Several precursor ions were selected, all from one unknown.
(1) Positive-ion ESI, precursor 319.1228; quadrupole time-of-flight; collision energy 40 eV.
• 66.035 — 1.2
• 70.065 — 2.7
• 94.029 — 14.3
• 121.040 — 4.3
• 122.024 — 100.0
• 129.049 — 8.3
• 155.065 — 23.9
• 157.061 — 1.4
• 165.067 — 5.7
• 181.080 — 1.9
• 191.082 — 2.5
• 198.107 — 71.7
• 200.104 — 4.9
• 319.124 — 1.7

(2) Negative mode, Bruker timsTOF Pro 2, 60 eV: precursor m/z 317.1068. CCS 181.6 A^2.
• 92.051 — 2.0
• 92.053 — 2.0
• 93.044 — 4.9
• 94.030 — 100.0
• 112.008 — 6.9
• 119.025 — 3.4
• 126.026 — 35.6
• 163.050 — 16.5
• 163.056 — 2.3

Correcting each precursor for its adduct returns 318.1155 from 319.1228 as [M+H]+, 318.1141 from 317.1068 as [M-H]-.
formula: C15H18N4O2S
fragments: from the [M-H]- precursor, 163.050 C8H7N2O2-, 126.026 C5H6N2S-, 119.025 C6H3N2O-, 112.008 C4H4N2S-, 94.030 C5H4NO-
smiles: Cc1nc(N2CCN(C(=O)c3cccnc3O)CC2)sc1C
